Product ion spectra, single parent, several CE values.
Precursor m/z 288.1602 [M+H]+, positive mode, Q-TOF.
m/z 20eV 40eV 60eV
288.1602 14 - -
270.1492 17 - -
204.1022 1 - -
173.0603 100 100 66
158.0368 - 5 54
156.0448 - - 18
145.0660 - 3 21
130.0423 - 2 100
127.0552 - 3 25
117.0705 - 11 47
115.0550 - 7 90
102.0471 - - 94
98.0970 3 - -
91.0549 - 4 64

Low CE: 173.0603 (C11H9O2+) most intense. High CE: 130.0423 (C9H6O+) most intense.
FORMULA: C17H21NO3
SMILES: C1C(O)CC1CN(C)C(=O)c1c(CC)oc2ccccc12
NAME: 2-ethyl-N-[(3-hydroxycyclobutyl)methyl]-N-methyl-1-benzofuran-3-carboxamide
